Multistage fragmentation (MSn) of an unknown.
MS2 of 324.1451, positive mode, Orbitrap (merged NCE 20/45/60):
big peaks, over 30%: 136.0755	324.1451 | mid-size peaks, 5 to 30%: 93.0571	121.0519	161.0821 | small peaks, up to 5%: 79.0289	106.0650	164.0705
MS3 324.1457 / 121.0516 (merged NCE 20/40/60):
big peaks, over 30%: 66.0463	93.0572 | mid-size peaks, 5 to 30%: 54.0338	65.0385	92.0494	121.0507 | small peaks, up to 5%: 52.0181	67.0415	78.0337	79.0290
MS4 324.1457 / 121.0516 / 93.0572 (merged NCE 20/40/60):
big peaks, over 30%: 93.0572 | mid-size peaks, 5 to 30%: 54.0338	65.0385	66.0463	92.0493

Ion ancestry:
C17H18N5O2+, minus C12H13NO2 gives C5H5N4+
ADDUCT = [M+H]+
FORMULA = C17H17N5O2
SMILES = COc1ccc(NC(=O)c2ccc3nnc(C4CC4)n3n2)c(C)c1
NAME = 3-cyclopropyl-N-(4-methoxy-2-methylphenyl)-[1,2,4]triazolo[4,3-b]pyridazine-6-carboxamide
